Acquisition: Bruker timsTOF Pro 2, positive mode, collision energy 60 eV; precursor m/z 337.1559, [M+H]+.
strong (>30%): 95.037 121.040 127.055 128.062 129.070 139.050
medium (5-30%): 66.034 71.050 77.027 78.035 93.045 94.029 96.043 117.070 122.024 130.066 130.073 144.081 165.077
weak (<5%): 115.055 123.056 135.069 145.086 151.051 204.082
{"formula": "C20H20N2O3", "smiles": "O=C(NC1C2Cc3ccccc3C21)c1ccnc(OC2CCOC2)c1"}
